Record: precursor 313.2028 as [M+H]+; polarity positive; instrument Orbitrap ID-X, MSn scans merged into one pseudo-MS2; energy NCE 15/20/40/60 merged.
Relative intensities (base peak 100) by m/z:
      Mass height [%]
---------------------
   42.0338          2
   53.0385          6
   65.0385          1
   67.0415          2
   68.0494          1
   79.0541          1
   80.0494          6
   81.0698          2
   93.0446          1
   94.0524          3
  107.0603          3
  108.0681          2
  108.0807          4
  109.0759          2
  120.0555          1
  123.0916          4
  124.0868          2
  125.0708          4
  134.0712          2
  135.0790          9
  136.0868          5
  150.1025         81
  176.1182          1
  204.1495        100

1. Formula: C18H24N4O
2. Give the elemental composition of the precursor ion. C18H25N4O+
3. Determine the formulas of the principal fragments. 204.1495 C12H18N3+, 150.1025 C8H12N3+, 135.0790 C7H9N3+, 80.0494 C5H6N+, 53.0385 C4H5+
4. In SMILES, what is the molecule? CCc1cnc(N2CCCC(COc3ccnc(C)c3)C2)nc1
